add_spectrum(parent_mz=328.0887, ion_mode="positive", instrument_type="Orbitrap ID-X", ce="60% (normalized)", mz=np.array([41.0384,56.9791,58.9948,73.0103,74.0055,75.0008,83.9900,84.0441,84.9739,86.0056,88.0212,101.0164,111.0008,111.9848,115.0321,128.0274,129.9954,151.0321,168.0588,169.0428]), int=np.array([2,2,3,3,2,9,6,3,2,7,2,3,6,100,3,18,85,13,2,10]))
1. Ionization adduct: [M+H]+
2. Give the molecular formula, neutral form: C12H17N5O2S2
3. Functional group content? amide, methoxy, aniline nitrogen
4. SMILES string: COCCc1nsc(NC(C)CNC(=O)c2ccsn2)n1
